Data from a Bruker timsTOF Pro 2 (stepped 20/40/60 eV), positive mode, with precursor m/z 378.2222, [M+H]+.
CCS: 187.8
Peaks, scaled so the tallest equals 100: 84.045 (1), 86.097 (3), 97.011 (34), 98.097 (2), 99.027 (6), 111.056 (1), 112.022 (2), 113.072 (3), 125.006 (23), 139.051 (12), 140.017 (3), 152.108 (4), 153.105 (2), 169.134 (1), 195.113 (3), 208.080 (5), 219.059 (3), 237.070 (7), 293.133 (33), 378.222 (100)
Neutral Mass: 377.2137
Precursor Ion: C20H32N3O2S+
Fragments: 293.133 C15H21N2O2S+, 208.080 C11H14NOS+, 152.108 C9H14NO+, 139.051 C6H7N2O2+, 125.006 C6H5OS+, 113.072 C5H9N2O+, 99.027 C5H7S+, 97.011 C5H5S+
Neutral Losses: C5H11N (piperidine) to 293.133
Formula: C20H31N3O2S
Rdbe: 7
Groups: amide; lactam; tertiary amine; piperidine; thiophene
Smiles: CC(C)(C)C1NC(=O)CCC1NC(=O)c1ccc(CN2CCCCC2)s1
Name: N-[(2S,3R)-2-tert-butyl-6-oxopiperidin-3-yl]-5-[(piperidin-1-yl)methyl]thiophene-2-carboxamide
